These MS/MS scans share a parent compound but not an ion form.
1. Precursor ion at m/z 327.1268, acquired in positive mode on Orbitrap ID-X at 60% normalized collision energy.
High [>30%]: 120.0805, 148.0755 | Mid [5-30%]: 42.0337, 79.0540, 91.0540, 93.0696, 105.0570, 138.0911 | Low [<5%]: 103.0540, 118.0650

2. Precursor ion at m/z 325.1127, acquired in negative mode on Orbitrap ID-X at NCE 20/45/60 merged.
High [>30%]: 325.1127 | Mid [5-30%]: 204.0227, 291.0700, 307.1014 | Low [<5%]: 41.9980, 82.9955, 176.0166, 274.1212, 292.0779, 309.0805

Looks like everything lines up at 326.1195 from 327.1268 as [M+H]+, 326.1200 from 325.1127 as [M-H]- neutral.
Proposed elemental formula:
C17H18N4OS
Assigned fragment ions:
from the [M+H]+ precursor, 148.0755 C9H10NO+; 120.0805 C8H10N+; 105.0570 C7H7N+; 79.0540 C6H7+; 42.0337 C2H4N+
Connectivity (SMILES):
O=C(Nc1cc(-c2ccn[nH]2)sc1C)c1cccc(N(C)C)c1
Title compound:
3-(DIMETHYLAMINO)-N-[2-METHYL-5-(1H-PYRAZOL-5-YL)THIOPHEN-3-YL]BENZAMIDE
